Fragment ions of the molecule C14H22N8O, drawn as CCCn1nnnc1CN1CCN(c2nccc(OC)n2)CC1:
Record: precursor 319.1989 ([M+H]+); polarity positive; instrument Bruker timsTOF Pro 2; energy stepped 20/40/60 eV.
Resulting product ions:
82.0652 = 69 C5H8N+ | 95.0603 = 29 C5H7N2+ | 96.0445 = 26 | 109.0398 = 80 C5H5N2O+ | 126.0666 = 72 C5H8N3O+ | 138.0667 = 32 C6H8N3O+ | 150.0666 = 35 C7H8N3O+ | 152.0824 = 371 C7H10N3O+ | 176.0825 = 27 C9H10N3O+ | 178.0981 = 521 C9H12N3O+ | 207.1247 = 999 C10H15N4O+ | 319.1990 = 68 C14H23N8O+
Collision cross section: 171.9
